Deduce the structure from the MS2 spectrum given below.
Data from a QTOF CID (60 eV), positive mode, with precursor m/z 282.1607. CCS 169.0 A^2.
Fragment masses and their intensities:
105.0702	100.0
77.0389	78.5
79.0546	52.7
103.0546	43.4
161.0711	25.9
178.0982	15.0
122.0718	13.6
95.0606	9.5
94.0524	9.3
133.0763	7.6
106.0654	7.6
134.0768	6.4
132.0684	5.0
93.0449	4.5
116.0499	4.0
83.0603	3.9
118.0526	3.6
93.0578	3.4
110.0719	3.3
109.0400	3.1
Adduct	[M+H]+
Fragments	178.0982 C9H12N3O+; 161.0711 C9H9N2O+; 122.0718 C6H8N3+; 105.0702 C8H9+; 103.0546 C8H7+; 95.0606 C5H7N2+; 79.0546 C6H7+; 77.0389 C6H5+
Formula	C17H19N3O
Groups	lactam; aniline nitrogen; benzene ring; pyridine
Smiles	CC(Nc1ccc(N2CCCC2=O)cn1)c1ccccc1
Name	1-{6-[(1-phenylethyl)amino]pyridin-3-yl}pyrrolidin-2-one
